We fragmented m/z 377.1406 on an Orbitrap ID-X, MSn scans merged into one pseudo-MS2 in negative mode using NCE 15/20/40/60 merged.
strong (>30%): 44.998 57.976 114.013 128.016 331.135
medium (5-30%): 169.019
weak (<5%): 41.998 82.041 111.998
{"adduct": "[M+HCOO]-", "formula": "C15H20N6OS", "neutral_losses": "CH2O2 (formic acid from the adduct) to 331.135", "diagnostic_ions": "41.998 = cyanate", "smiles": "Nn1c(C)nnc1SCC(=O)N1CCN(c2ccccc2)CC1", "name": "2-[(4-amino-5-methyl-4H-1,2,4-triazol-3-yl)sulfanyl]-1-(4-phenylpiperazin-1-yl)ethanone"}
